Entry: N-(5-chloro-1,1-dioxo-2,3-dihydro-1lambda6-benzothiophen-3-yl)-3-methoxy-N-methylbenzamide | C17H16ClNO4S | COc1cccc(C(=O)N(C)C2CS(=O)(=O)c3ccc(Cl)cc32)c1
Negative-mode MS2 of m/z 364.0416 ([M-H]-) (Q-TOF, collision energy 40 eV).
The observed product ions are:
# Mass  intensity
284.0507  218
282.0725  122
267.0533  135
267.0443  1000
266.0411  58
264.0629  42
252.0591  91
250.0873  53
248.0693  130
239.0553  75
239.0485  89
231.0707  36
220.0799  38
192.0215  361
107.0496  35
92.0273  134
Collision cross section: 178.2
